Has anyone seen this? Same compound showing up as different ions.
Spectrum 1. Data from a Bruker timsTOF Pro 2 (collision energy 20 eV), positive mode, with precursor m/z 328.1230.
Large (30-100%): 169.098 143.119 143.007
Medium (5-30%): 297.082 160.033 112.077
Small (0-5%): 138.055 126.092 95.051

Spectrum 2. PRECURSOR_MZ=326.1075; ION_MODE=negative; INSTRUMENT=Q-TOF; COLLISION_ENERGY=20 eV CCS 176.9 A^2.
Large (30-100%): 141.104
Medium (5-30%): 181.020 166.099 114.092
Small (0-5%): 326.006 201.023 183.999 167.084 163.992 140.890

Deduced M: 327.1157 from 328.1230 as [M+H]+; 327.1148 from 326.1075 as [M-H]-.
{"formula": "C15H19ClFN3O2", "fragments": "from the [M+H]+ precursor, 297.082 C14H15ClFN2O2+, 169.098 C8H13N2O2+, 160.033 C7H8ClFN+, 143.119 C7H15N2O+, 143.007 C7H5ClF+", "smiles": "CNC(=O)C1CCCC1NC(=O)NCc1ccc(Cl)cc1F", "name": "2-({[(4-chloro-2-fluorophenyl)methyl]carbamoyl}amino)-N-methylcyclopentane-1-carboxamide"}
